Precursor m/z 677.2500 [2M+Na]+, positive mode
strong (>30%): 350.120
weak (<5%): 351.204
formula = C14H16F3N5O
instrument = Bruker timsTOF Pro 2
collision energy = 20 eV
ccs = 240.5
